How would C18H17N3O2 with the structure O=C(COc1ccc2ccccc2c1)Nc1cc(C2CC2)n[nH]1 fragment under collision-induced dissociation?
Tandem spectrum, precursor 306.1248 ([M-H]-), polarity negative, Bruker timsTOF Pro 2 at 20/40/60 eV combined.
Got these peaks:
M/Z: 115.0551 142.0666 143.0506 148.0529 162.0674 167.0605 248.1196 306.1249
abundance: 9 2 100 2 5 2 68 16
ion: [C9H7-] - [C10H7O-] [C7H6N3O-] [C8H8N3O-] - [C16H14N3-] [C18H16N3O2-]
CCS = 181.5
